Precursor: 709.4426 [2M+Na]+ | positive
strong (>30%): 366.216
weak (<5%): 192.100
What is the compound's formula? C20H29N3O2. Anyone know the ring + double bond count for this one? 8. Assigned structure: O=C(CC(C)(C)C)NC(C)C(=O)N1CCN(C2CC2)c2ccccc21. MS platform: Bruker timsTOF Pro 2. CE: 60 eV. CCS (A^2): 269.2.
